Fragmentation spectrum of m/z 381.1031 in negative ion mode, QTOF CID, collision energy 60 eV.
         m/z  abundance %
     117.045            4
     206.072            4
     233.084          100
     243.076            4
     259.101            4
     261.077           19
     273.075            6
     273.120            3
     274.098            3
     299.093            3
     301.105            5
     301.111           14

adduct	[M-H]-
neutral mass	382.1100
formula	C19H18N4O3S
precursor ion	C19H17N4O3S-
fragments	274.098 C17H12N3O-, 261.077 C15H9N4O-, 233.084 C14H9N4-, 117.045 C7H5N2-
smiles	CS(=O)(=O)c1ccc2ncnc(Nc3cccc(NC(=O)C4CC4)c3)c2c1
